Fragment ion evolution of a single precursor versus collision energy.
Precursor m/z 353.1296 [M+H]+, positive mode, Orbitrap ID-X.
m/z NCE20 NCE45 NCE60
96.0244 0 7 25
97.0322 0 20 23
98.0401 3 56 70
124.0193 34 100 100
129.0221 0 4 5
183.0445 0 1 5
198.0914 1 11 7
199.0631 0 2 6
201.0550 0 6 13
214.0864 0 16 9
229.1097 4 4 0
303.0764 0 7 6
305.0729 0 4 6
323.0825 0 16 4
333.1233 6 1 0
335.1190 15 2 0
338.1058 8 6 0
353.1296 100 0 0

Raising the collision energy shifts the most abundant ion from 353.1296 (C20H18FN2O3+) to 124.0193 (C6H3FNO+).
- Formula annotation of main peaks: 335.1190 C20H16FN2O2+, 323.0825 C18H12FN2O3+, 214.0864 C13H12NO2+, 198.0914 C13H12NO+, 124.0193 C6H3FNO+, 98.0401 C5H5FN+, 97.0322 C5H4FN+, 96.0244 C5H3FN+
- Elemental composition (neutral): C20H17FN2O3
- Structure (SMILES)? COc1ccc(OC)c(-c2ccc(NC(=O)c3ccncc3F)cc2)c1
- Assigned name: Synta66
